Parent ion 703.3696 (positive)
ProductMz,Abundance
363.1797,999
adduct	[2M+Na]+
formula	C19H24N4O2
fragments	363.1797 C19H24N4NaO2+
instrument	Bruker timsTOF Pro 2
collision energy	40 eV
ccs	247.8
